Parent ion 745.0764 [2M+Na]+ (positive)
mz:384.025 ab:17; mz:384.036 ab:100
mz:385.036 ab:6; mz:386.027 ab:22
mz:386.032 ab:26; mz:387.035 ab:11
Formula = C14H11ClF3N3O3
Instrument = Bruker timsTOF Pro 2
Collision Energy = 20 eV
